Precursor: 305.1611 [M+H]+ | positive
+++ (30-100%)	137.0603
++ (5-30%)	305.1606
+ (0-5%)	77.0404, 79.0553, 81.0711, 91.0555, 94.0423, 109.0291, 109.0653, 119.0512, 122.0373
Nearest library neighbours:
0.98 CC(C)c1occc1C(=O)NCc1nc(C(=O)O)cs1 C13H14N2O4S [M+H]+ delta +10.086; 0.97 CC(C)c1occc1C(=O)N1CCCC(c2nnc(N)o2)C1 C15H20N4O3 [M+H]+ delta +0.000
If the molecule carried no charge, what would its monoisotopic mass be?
304.1535
Give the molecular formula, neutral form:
C15H20N4O3
SMILES:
CC(C)c1occc1C(=O)N1CCC(O)(Cn2ccnn2)C1
Which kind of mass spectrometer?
Bruker timsTOF Pro 2
Collision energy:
stepped 20/40/60 eV
CCS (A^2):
168.0
